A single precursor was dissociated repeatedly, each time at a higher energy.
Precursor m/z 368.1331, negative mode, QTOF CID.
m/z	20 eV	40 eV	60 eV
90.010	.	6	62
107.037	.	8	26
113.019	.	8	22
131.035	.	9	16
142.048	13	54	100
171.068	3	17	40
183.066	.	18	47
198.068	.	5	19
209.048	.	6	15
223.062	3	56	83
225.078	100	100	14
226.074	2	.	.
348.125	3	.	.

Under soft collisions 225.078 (C12H9N4O-) leads; under hard collisions 142.048 (C7H6F2N-) leads.
Question: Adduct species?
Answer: [M-H]-
Question: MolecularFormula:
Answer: C19H17F2N5O
Question: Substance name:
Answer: 3-{3-cyano-5,7-dimethylpyrazolo[1,5-a]pyrimidin-6-yl}-N-(2,5-difluorophenyl)-N-methylpropanamide
Question: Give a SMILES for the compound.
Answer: Cc1nc2c(C#N)cnn2c(C)c1CCC(=O)N(C)c1cc(F)ccc1F
